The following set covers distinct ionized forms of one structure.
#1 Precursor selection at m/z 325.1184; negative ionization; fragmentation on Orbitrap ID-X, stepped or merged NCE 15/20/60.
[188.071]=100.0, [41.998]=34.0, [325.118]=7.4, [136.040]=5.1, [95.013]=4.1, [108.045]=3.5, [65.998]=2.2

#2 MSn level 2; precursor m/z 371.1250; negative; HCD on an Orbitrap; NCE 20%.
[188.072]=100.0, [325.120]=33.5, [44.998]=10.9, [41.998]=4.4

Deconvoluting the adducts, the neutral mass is 326.1257 from 325.1184 as [M-H]-, 326.1268 from 371.1250 as [M+HCOO]-.
Give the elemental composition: C18H18N2O4. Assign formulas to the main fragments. from the [M+HCOO]- precursor, 325.120 C18H17N2O4-, 188.072 C11H10NO2-, 44.998 CHO2-, 41.998 CNO-. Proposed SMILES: O=C(NCC1(O)CCc2ccccc21)Nc1ccc2c(c1)OCO2.
